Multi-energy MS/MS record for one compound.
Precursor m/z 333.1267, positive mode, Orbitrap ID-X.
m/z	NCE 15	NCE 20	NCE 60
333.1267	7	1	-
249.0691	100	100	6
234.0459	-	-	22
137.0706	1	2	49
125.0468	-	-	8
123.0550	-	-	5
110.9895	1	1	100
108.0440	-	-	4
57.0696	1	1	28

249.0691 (C12H13N2O2S+) is most intense at low collision energy but is overtaken by 110.9895 (C5H3OS+) at high collision energy.
Question: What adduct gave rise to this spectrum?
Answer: [M+H]+
Question: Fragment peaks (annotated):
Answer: 249.0691 C12H13N2O2S+; 234.0459 C11H10N2O2S+; 137.0706 C7H9N2O+; 110.9895 C5H3OS+; 57.0696 C4H9+
Question: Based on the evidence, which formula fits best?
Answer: C17H20N2O3S
Question: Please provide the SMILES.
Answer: CCCCC(=O)Nc1ccc(NC(=O)c2cccs2)cc1OC
